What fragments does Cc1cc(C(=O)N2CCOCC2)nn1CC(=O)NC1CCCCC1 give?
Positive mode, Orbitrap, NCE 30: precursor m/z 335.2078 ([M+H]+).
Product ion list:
226.1333 6
236.1028 100 C11H14N3O3+
253.1292 39 C11H17N4O3+
335.2069 15 C17H27N4O3+
